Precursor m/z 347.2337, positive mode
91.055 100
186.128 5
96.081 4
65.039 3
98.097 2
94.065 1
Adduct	[M+H]+
Neutral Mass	346.2256
Formula	C20H30N2O3
Fragments	186.128 C13H16N+; 96.081 C6H10N+; 91.055 C7H7+
Smiles	CC1CC(O)CN(C(=O)CC2(O)CCCN(Cc3ccccc3)C2)C1
Instrument	Bruker timsTOF Pro 2
Collision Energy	60 eV
Ccs	184.6
